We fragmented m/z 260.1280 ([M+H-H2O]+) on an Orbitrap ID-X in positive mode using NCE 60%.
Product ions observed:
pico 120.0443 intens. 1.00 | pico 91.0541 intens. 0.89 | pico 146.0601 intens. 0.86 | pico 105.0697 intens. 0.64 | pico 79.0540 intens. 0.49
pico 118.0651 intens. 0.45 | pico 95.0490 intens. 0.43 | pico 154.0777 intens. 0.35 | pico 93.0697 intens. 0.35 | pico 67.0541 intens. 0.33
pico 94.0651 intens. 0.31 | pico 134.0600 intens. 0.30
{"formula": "C15H19NO4", "class": "Lipids and lipid-like molecules > Prenol lipids > Terpene lactones", "smiles": "CC(=CC(=O)CC12C(=O)OC3(C)CCC1CC32)C(N)=O", "name": "Pinthunamide"}
